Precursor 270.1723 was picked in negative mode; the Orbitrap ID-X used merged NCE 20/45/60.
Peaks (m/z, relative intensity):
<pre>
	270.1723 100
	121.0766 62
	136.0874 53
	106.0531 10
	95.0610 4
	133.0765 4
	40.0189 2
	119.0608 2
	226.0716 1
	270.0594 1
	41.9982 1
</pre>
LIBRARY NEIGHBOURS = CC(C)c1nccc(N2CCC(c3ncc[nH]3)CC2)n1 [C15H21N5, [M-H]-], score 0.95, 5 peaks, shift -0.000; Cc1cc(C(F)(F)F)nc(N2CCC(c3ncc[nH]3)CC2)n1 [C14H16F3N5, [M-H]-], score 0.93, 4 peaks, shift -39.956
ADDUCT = [M-H]-
NEUTRAL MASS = 271.1797
CANDIDATE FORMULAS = C15H21N5 (-0.4 ppm), C14H25NO4 (+4.5 ppm), C12H22FN5O (-4.7 ppm)
FORMULA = C15H21N5
FRAGMENTS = 136.0874 C7H10N3-, 121.0766 C7H9N2-, 106.0531 C6H6N2-
NAME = 4-ethyl-6-[4-(1H-imidazol-2-yl)piperidin-1-yl]-2-methylpyrimidine
SMILES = CCc1cc(N2CCC(c3ncc[nH]3)CC2)nc(C)n1
